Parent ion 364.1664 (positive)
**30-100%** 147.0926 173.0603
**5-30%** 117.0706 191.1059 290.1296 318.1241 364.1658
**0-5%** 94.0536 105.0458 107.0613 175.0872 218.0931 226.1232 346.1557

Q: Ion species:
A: [M+H]+
Q: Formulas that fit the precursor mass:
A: C10H26FN5O6S (+0.9 ppm), C21H21N3O3 (+2.3 ppm), C12H27ClFN3O6 (+5.2 ppm), C16H30ClN3S2 (+5.9 ppm); 68 CHNOPSFCl formulas within 10 ppm
Q: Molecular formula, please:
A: C21H21N3O3
Q: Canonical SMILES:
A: c1(C)cc2oc(C(=O)NC3CCCN(c4cccnc4)C3=O)cc2cc1C
Q: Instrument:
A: Bruker timsTOF Pro 2
Q: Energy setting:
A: 40 eV
Q: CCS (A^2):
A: 199.1
